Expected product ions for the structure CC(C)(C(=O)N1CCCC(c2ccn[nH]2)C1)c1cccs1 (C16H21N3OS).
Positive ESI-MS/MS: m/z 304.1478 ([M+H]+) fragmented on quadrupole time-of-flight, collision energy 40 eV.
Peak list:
mz,intensity
178.0984,2
152.1191,16
135.0922,2
125.0425,100
97.0115,15
85.0115,3
